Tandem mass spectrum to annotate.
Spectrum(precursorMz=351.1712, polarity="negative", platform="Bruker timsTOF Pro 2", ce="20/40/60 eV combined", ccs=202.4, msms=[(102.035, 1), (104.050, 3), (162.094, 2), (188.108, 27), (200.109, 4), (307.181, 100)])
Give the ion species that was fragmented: [M-H]-. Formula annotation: C21H24N2O3. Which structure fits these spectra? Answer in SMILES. c1ccccc1CN1CCCC(C(=O)NC(C(=O)O)c2ccccc2)C1. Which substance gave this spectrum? (2S)-2-[(1-benzylpiperidin-3-yl)formamido]-2-phenylacetic acid.
